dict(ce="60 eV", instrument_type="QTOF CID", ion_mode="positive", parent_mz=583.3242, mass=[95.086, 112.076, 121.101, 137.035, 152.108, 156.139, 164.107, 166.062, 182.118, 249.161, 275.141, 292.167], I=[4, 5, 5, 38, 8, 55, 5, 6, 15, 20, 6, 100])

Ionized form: [2M+H]+. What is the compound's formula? C15H21N3O3. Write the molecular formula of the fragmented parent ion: C30H43N6O6+. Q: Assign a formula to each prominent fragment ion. 292.167 C15H22N3O3+; 249.161 C14H21N2O2+; 182.118 C10H16NO2+; 156.139 C9H18NO+; 137.035 C6H5N2O2+. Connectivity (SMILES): CC1N(C(=O)c2cc(C(N)=O)c[nH]2)CCC12CCOCC2.
